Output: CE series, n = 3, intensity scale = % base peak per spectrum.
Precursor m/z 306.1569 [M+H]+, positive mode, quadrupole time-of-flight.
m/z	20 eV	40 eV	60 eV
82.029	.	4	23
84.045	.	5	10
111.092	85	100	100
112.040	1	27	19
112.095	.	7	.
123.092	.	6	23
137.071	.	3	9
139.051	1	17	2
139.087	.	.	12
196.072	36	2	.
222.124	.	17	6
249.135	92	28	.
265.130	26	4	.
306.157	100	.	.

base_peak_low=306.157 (C14H20N5O3+); base_peak_high=111.092 (C6H11N2+)
{"fragments": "222.124 C11H16N3O2+, 196.072 C8H10N3O3+, 139.087 C7H11N2O+, 139.051 C6H7N2O2+, 123.092 C7H11N2+, 112.040 C5H6NO2+, 111.092 C6H11N2+, 82.029 C4H4NO+", "formula": "C14H19N5O3", "smiles": "Cc1nonc1C(=O)NC1CCOC1c1c(C)nn(C)c1C"}
